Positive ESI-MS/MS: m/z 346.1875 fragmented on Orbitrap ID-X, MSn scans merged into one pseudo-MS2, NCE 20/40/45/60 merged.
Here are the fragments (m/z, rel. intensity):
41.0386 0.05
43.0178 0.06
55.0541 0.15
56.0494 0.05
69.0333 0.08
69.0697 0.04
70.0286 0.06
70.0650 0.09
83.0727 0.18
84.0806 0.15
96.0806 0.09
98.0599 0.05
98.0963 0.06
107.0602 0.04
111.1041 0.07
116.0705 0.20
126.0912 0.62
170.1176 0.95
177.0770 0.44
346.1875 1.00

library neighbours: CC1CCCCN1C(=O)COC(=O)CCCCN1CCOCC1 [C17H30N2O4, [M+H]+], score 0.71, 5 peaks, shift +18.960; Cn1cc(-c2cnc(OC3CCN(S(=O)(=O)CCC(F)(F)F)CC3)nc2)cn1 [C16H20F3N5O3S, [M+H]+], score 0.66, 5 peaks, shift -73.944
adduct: [M+H]+
candidate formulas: C17H23N5O3 (+0.4 ppm), C17H31NO2S2 (+1.7 ppm), C12H23F4N5O2 (+4.2 ppm), C16H27NO7 (+4.3 ppm); 20 CHNOPSFCl formulas within 5 ppm
formula: C17H23N5O3
fragments: 177.0770 C8H9N4O+, 170.1176 C9H16NO2+, 126.0912 C7H12NO+
rdbe: 9
smiles: Cn1cc(-c2cnc(OC3CCN(C4COCC4O)CC3)nc2)cn1
